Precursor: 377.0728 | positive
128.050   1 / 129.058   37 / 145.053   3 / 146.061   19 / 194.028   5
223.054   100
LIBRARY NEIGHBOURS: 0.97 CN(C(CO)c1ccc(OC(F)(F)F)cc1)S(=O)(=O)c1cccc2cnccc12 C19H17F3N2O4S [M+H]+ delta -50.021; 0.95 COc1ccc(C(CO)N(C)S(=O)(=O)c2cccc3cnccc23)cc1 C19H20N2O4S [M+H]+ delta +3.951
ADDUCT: [M+H]+
CANDIDATE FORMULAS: C18H14ClF5O (+0.5 ppm), C18H17ClN2O3S (+1.8 ppm), C12H18ClN6O2PS (+4.6 ppm), C15H15ClF2N2O5 (+4.7 ppm), C21H13FN2O2S (-7.1 ppm); 176 CHNOPSFCl formulas within 10 ppm
FORMULA: C18H17ClN2O3S
SMILES: CN(C(CO)c1ccc(Cl)cc1)S(=O)(=O)c1cccc2cnccc12
INSTRUMENT: Bruker timsTOF Pro 2
COLLISION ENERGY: 40 eV
CCS: 183.8
